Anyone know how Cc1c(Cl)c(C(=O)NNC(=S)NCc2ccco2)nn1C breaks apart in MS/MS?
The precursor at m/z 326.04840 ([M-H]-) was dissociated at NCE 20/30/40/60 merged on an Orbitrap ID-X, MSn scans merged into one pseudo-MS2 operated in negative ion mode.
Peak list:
|m/z (Th)|I (%)|
|-----|-----|
|41.99836|20|
|57.00926|65|
|57.97545|38|
|71.97812|28|
|129.02241|10|
|153.01187|6|
|187.03851|100|
|197.02333|15|
|211.02600|33|
|228.99478|14|
|292.05974|18|
|326.04739|45|
